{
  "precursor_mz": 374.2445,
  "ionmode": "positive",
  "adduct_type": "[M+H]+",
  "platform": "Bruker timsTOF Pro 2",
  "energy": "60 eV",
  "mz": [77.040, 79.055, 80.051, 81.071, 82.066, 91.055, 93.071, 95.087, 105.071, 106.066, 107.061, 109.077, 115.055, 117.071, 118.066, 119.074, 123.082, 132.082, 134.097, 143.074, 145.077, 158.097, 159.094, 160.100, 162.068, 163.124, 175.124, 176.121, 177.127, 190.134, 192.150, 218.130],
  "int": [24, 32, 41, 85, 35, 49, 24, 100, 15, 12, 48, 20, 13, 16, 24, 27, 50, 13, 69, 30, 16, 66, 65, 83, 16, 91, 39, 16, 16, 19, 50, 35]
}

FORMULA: C21H31N3O3
SMILES: CC(C)(C)c1ncc2c(n1)CCN(C(=O)CC1(CC(=O)O)CCCCC1)C2
NAME: 2-[1-(2-{2-tert-butyl-5H,6H,7H,8H-pyrido[4,3-d]pyrimidin-6-yl}-2-oxoethyl)cyclohexyl]acetic acid
